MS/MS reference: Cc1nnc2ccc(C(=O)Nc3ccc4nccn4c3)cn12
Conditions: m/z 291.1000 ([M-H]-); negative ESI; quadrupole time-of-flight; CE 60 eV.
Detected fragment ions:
below 5%: [92.0379 / 103.0304 [C6H3N2-]]
5-30%: [88.0191 / 89.0274 / 118.0409 [C6H4N3-] / 132.0556 [C7H6N3-]]
above 30% of base peak: [91.0303]
